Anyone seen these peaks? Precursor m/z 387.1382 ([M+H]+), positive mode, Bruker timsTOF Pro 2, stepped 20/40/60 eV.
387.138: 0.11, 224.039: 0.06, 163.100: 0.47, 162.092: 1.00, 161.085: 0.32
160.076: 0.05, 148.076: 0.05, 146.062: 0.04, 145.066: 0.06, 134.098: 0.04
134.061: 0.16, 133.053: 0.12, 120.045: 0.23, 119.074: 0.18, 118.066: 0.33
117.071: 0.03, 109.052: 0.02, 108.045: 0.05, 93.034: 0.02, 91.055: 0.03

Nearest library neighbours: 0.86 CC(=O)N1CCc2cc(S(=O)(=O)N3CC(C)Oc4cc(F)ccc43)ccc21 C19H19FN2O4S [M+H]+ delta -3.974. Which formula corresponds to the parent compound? C20H22N2O4S. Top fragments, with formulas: 163.100 C10H13NO+, 162.092 C10H12NO+, 161.085 C10H11NO+, 134.061 C8H8NO+, 133.053 C8H7NO+, 120.045 C7H6NO+, 119.074 C8H9N+, 118.066 C8H8N+. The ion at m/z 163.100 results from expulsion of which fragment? C10H10NO3S. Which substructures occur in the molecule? amide, aniline nitrogen, sulfonamide, benzene ring. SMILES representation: CCC1CN(S(=O)(=O)c2ccc3c(c2)CCN3C(C)=O)c2ccccc2O1.
